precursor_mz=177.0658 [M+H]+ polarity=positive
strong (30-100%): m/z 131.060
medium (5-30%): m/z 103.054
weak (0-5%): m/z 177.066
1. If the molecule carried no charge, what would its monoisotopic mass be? 176.0586
2. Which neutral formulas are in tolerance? C9H8N2O2 (-0.3 ppm), C4H9ClN6 (+4.6 ppm)
3. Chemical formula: C9H8N2O2
4. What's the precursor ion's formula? C9H9N2O2+
5. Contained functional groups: carboxylic acid, benzene ring, pyrazole
6. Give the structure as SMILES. O=C(O)Cn1ncc2ccccc21
7. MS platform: Orbitrap ID-X
8. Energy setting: NCE 30%
